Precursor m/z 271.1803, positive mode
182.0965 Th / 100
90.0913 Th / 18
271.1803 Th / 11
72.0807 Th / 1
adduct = [M+H]+
candidate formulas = C17H22N2O (-0.7 ppm), C12H22F4N2 (+4.1 ppm), C14H23FN2O2 (-4.9 ppm); 5 CHNOPSFCl formulas within 5 ppm
formula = C17H22N2O
fragments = 182.0965 C13H12N+; 90.0913 C4H12NO+
name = UNII-WC177DTO9Q
smiles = CN(C)CCOC(C)(c1ccccc1)c1ccccn1
instrument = Orbitrap ID-X
collision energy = NCE 15%
